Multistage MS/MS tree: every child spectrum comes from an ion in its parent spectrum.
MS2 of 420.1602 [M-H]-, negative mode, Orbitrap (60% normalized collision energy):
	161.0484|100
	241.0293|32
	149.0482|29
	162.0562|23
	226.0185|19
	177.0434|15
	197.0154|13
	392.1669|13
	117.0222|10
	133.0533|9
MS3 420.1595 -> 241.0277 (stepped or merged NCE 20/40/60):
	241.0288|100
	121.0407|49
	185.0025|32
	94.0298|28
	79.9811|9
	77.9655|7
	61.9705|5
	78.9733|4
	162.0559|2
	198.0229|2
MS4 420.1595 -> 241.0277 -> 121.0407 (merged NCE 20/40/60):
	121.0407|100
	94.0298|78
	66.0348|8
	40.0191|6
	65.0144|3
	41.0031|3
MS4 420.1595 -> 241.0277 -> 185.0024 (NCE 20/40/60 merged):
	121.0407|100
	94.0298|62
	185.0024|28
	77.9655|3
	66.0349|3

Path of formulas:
C20H26N3O5S- -(C11H17NO)-> C9H9N2O4S- -(C3H4O)-> C6H5N2O3S-
State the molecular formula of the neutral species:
C20H27N3O5S
Which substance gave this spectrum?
N-cyclopentyl-1-[(2-methyl-3-oxo-3,4-dihydro-2H-1,4-benzoxazin-6-yl)sulfonyl]piperidine-4-carboxamide
Can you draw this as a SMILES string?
CC1Oc2ccc(S(=O)(=O)N3CCC(C(=O)NC4CCCC4)CC3)cc2NC1=O
